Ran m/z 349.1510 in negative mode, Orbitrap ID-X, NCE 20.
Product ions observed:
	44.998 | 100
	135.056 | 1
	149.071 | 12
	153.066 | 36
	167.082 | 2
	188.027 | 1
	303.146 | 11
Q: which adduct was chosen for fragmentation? [M+HCOO]-
Deduce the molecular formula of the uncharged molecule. C15H20N4O3
Candidate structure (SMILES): NC(=O)C1CCCCN1C(=O)Cn1cnc2c(c1=O)CCC2
